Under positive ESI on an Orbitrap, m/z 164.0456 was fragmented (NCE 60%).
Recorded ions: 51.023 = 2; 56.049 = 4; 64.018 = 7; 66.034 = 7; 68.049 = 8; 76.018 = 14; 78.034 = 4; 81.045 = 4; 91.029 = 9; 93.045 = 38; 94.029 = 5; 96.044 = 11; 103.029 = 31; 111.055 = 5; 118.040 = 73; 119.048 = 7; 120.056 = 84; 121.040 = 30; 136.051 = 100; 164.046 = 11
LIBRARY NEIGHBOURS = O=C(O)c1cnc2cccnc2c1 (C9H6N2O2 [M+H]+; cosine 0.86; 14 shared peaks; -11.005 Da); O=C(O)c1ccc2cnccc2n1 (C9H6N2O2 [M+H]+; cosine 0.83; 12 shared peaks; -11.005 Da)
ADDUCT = [M+H]+
NEUTRAL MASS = 163.0382
CANDIDATE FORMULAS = C7H5N3O2 (+0.9 ppm)
FORMULA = C7H5N3O2
RDBE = 7
SMILES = O=C(O)c1cnc2nc[nH]c2c1
NAME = 3H-IMIDAZO[4,5-B]PYRIDINE-6-CARBOXYLIC ACID
